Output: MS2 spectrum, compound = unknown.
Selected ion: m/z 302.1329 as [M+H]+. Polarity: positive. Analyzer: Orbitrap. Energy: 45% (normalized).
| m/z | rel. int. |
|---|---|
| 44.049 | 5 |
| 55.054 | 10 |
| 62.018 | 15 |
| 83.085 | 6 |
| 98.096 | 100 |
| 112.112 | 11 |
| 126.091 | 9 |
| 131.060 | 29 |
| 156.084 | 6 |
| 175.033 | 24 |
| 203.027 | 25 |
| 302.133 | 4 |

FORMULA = C16H19N3OS
NAME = 1-(azepan-1-yl)-2-(quinazolin-4-ylthio)ethanone
SMILES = O=C(CSc1ncnc2ccccc12)N1CCCCCC1
